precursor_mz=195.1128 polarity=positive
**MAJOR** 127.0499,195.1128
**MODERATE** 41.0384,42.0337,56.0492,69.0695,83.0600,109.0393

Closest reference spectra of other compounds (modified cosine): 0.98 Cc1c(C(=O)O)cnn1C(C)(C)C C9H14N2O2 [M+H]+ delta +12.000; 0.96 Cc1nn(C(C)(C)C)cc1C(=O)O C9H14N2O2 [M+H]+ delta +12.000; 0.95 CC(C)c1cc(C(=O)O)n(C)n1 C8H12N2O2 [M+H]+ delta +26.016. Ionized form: [M+H]+. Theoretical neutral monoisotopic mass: 194.1055. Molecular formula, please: C10H14N2O2. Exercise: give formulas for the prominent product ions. 127.0499 C5H7N2O2+; 109.0393 C5H5N2O+; 83.0600 C4H7N2+; 69.0695 C5H9+; 41.0384 C3H5+. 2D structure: Cc1c(C(=O)O)cnn1C1CCCC1. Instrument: Orbitrap ID-X. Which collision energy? stepped or merged NCE 20/30/60.
